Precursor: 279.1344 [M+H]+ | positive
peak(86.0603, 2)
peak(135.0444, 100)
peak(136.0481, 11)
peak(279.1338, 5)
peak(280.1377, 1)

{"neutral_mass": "278.1267", "formula": "C14H18N2O4", "fragments": "135.0444 C8H7O2+", "diagnostic_ions": "135.0444 = methylenedioxybenzyl or methoxybenzoyl", "groups": "amide, alcohol, secondary amine, benzene ring, pyrrolidine", "smiles": "CN(Cc1ccc2c(c1)OCO2)C(=O)C1CC(O)CN1", "instrument": "Bruker timsTOF Pro 2", "collision_energy": "20 eV", "ccs": "166.8"}
